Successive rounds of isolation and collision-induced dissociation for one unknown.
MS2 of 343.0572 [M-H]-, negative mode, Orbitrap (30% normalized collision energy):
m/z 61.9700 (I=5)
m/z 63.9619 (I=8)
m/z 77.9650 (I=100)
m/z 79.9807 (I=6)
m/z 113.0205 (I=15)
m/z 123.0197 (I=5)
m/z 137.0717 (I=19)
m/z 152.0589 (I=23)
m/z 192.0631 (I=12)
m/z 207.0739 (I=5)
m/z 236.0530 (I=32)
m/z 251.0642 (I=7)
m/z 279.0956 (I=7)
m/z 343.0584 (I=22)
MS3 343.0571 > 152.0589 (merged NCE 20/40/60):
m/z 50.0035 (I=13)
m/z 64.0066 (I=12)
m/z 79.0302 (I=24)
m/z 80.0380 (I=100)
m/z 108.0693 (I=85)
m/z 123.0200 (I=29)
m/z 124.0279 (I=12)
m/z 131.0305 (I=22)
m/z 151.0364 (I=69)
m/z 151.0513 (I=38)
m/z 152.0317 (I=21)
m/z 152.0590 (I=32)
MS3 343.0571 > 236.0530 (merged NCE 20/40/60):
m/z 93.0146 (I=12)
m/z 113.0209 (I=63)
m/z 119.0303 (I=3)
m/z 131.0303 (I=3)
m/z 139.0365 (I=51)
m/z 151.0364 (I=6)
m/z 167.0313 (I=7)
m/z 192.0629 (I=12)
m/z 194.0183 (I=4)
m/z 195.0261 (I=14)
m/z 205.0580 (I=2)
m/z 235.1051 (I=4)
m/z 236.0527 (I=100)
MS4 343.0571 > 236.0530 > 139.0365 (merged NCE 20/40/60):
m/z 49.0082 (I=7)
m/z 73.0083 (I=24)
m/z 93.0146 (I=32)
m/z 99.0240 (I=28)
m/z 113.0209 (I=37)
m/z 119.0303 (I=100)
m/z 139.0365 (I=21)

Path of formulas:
C14H13F2N2O4S- -(C7H5F2O2S)-> C7H8N2O2-
C14H13F2N2O4S- -(C2H5NO2S)-> C12H8F2NO2-
MolecularFormula: C14H14F2N2O4S. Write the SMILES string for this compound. CCN1C=C(C(=O)OCc2cc(F)cc(F)c2)C(C)=NS1(=O)=O. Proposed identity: 3,5-DIFLUOROBENZYL 2-ETHYL-5-METHYL-2H-1,2,6-THIADIAZINE-4-CARBOXYLATE 1,1-DIOXIDE.
